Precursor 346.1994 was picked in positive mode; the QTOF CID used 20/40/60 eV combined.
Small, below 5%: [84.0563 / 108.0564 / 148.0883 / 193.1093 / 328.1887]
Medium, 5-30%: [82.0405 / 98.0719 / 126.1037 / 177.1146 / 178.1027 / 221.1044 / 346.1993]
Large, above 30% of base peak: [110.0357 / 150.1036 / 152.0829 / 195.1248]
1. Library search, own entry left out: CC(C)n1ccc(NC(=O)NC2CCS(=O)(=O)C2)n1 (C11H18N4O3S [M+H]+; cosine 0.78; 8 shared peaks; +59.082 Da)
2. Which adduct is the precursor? [M+H]+
3. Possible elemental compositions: C10H29Cl2N9 (-0.5 ppm), C16H23N7O2 (+2.3 ppm), C11H29FN5O4P (-5.8 ppm), C18H32ClNOS (+8.1 ppm); 33 CHNOPSFCl formulas within 10 ppm
4. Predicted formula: C16H23N7O2
5. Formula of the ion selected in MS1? C16H24N7O2+
6. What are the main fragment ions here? 195.1248 C9H15N4O+, 150.1036 C8H12N3+, 110.0357 C4H4N3O+
7. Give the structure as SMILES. C(=O)(Nc1ccn(C(C)C)n1)NC1CCCN(c2ccn(C)n2)C1=O
8. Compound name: 1-[1-(1-methyl-1H-pyrazol-3-yl)-2-oxopiperidin-3-yl]-3-[1-(propan-2-yl)-1H-pyrazol-3-yl]urea
